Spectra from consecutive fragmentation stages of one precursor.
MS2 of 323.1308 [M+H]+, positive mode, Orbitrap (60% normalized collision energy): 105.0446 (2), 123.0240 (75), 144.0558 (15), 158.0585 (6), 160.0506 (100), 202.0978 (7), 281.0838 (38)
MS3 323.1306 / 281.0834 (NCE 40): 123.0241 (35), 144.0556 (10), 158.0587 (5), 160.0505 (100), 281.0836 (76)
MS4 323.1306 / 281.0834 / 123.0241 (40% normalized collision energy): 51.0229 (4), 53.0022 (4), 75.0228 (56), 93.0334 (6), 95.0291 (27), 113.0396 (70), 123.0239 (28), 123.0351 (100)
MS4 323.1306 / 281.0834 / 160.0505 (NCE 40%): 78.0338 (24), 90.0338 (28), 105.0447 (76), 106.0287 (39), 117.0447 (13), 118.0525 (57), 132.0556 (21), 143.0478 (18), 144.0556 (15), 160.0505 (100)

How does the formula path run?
C18H16FN4O+, minus C3H6 gives C15H10FN4O+
FORMULA	C18H15FN4O
NAME	6-[5-(2-FLUOROPHENYL)-1,2,4-OXADIAZOL-3-YL]-1-PROPYL-1H-1,3-BENZODIAZOLE
SMILES	CCCn1cnc2ccc(-c3noc(-c4ccccc4F)n3)cc21
